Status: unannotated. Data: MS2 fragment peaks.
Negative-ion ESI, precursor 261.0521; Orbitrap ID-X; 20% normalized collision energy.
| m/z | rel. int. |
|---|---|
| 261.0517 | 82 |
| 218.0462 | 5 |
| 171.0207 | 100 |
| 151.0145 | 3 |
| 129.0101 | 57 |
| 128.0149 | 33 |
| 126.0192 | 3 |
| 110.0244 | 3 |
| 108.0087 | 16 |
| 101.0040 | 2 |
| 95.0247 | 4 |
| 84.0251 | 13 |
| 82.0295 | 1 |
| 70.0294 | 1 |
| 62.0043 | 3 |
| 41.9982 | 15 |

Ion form [M-H]-; neutral M computed as 261.0521 + 1.0073 = 262.0594.
5 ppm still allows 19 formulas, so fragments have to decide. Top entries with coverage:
C6H16Cl2N4O3 -2.2 ppm, 40%
C10H12F2N2O2S +2.4 ppm, 60%
C9H11FN2O6 -2.8 ppm, 100%
C8H17F2O3PS -3.9 ppm, 40%
C10H15O6P -4.8 ppm, 38%
Of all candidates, C9H11FN2O6 explains the product ions best (-2.8 ppm, RDBE 5).
Sub-formulas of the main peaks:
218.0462 C8H9FNO5-, loss of CHNO
171.0207 C6H4FN2O3-, loss of C3H6O3
129.0101 C4H2FN2O2-, loss of an anhydropentose (C5H8O4)
128.0149 C5H3FNO2-, loss of C4H7NO4
108.0087 C5H2NO2-, loss of C4H8FNO4
95.0247 C4H3N2O-, loss of C5H7FO5
41.9982 CNO-, loss of C8H10FNO5; cyanate
Structural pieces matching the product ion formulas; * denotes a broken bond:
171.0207 *C(O)C(*)n1cc(F)c(=O)[nH]c1=O
129.0101 *n1cc(F)c(=O)[nH]c1=O
Everything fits 5-Fluorouridine, C9H11FN2O6, SMILES O=c1[nH]c(=O)n(C2OC(CO)C(O)C2O)cc1F.
